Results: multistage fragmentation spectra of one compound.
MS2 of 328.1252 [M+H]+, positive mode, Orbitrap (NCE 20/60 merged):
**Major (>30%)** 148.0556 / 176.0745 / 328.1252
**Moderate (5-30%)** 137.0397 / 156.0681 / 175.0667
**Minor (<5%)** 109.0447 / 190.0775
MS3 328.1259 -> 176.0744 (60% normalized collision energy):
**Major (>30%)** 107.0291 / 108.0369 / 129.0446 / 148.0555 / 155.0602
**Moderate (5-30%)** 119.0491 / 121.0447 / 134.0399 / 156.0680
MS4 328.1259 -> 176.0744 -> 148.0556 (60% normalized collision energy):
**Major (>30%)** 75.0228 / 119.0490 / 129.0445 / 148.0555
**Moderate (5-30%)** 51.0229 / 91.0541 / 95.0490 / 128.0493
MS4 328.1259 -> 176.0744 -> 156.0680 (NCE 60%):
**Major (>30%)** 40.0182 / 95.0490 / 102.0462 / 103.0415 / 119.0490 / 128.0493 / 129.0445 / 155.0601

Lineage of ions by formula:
C18H16F2N3O+ -(C8H7FNO)-> C10H9FN2+ -(CH2N)-> C9H7FN+
C18H16F2N3O+ -(C8H7FNO)-> C10H9FN2+ -(FH)-> C10H8N2+
formula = C18H15F2N3O
smiles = Cc1ccc(F)cc1C(=O)NCc1ccc(-n2ccnc2)c(F)c1
